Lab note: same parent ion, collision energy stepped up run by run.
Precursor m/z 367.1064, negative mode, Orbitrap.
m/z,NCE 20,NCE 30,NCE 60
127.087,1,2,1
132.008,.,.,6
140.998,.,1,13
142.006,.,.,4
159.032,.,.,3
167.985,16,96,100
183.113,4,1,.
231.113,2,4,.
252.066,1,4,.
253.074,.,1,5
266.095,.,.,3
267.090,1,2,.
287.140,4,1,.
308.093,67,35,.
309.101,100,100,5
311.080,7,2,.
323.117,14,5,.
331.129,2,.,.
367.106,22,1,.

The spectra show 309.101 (C15H18ClN2O3-) as the strongest signal at low energy, with 167.985 (C7H3ClNO2-) taking its place at high energy.
Ion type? [M-H]-. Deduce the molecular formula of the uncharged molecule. C17H21ClN2O5. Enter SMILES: C1CCN(C(=O)CC)C(C(=O)Nc2ccc(OCC(=O)O)c(Cl)c2)C1.
